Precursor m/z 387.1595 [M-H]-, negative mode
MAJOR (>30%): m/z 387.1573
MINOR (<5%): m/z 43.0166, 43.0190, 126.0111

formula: C20H25ClN4O2
class: Piperazines
groups: aniline nitrogen; benzene ring; piperazine; pyrimidine; aryl chloride
smiles: O=c1cc(N2CCN(c3cccc(Cl)c3)CC2)[nH]c(=O)n1C1CCCCC1
instrument: Orbitrap ID-X
collision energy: NCE 20
